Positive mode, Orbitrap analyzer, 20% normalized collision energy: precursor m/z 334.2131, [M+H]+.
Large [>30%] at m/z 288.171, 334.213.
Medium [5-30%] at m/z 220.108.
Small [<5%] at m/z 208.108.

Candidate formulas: C15H28FN3O4 (-1.7 ppm), C18H27N3O3 (+1.7 ppm), C12H28N7O2P (+4.8 ppm); 8 CHNOPSFCl formulas within 5 ppm. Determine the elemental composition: C18H27N3O3. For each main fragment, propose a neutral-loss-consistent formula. 288.171 C16H22N3O2+; 220.108 C11H14N3O2+; 208.108 C10H14N3O2+. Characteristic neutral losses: C2H6O (ethanol) to 288.171. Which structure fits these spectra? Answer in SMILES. CCOC1(C)CCN(C(=O)c2cc(N3CCOCC3)ccn2)CC1.
